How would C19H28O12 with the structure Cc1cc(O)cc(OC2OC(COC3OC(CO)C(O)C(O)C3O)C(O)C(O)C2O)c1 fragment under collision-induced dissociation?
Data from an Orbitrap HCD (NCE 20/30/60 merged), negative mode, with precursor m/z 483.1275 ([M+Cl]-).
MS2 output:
59.0132 565 C2H3O2-
71.0133 317 C3H3O2-
89.0237 495 C3H5O3-
101.0238 299 C4H5O3-
119.0343 334 C4H7O4-
123.0444 310 C7H7O2-
125.0238 271 C6H5O3-
179.0554 249 C6H11O6-
221.0653 272 C8H13O7-
323.0969 593 C12H19O10-
447.1496 999 C19H27O12-
